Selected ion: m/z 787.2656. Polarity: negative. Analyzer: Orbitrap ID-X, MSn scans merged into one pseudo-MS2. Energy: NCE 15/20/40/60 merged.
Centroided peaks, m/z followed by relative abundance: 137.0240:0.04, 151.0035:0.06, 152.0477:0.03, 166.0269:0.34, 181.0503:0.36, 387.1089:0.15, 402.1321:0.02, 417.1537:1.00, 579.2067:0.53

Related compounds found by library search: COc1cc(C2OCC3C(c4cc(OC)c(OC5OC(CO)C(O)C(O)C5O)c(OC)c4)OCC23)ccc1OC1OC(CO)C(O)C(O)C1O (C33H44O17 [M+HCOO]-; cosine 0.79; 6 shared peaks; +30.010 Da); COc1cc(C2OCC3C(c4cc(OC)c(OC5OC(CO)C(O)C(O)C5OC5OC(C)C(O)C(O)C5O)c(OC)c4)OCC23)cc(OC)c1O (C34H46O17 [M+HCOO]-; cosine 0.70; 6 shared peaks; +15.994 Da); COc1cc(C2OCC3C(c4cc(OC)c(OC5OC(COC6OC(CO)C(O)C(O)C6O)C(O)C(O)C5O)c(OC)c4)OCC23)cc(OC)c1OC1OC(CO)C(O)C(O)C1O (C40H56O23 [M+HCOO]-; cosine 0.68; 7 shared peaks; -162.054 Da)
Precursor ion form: [M+HCOO]-
Give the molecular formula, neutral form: C34H46O18
Biosynthetic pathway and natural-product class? Shikimates and Phenylpropanoids; Lignans; Furofuranoid lignans
Substance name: Liriodendrin
Give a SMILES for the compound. COc1cc(C2OCC3C(c4cc(OC)c(OC5OC(CO)C(O)C(O)C5O)c(OC)c4)OCC23)cc(OC)c1OC1OC(CO)C(O)C(O)C1O
